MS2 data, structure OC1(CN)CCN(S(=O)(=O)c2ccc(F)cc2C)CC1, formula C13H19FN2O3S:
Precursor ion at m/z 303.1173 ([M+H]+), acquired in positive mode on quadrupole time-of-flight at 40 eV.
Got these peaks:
TALL [>30%]: [109.045 [C7H6F+]]
MEDIUM [5-30%]: [70.065 [C4H8N+], 82.065 [C5H8N+], 83.074 [C5H9N+], 94.066, 95.073 [C6H9N+], 96.081 [C6H10N+], 97.077 [C5H9N2+], 112.099 [C6H12N2+], 173.007 [C7H6FO2S+]]
SHORT [<5%]: [68.050 [C4H6N+], 80.050 [C5H6N+], 81.057 [C5H7N+], 83.030, 137.051, 268.081 [C13H15FNO2S+]]
CCS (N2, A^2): 168.4
